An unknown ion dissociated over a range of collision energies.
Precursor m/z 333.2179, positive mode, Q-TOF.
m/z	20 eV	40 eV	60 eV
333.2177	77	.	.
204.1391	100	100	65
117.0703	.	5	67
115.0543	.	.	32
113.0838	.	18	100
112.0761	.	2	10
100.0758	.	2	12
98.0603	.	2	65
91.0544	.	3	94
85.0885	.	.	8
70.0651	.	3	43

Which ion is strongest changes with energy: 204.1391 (C13H18NO+) at the low end, 113.0838 (C6H11NO+) at the high end.
{"adduct": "[M+H]+", "fragments": "204.1391 C13H18NO+; 117.0703 C9H9+; 115.0543 C9H7+; 113.0838 C6H11NO+; 100.0758 C5H10NO+; 98.0603 C5H8NO+; 91.0544 C7H7+; 70.0651 C4H8N+", "formula": "C19H28N2O3", "smiles": "CC(C(=O)NCC1CCCO1)N1CCOC(Cc2ccccc2)C1"}
